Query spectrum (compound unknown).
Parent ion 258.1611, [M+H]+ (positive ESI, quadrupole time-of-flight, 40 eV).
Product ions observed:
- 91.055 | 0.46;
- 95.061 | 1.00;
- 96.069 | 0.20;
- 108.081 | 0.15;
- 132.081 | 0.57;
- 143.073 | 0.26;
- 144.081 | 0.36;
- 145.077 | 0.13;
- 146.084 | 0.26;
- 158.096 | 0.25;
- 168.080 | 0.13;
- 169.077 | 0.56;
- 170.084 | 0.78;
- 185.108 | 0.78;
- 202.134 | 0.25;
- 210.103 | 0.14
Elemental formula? C15H19N3O. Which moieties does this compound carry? amide, benzene ring, pyrazole. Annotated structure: CCC(=O)Nc1c(C)nn(-c2ccc(C)cc2)c1C.
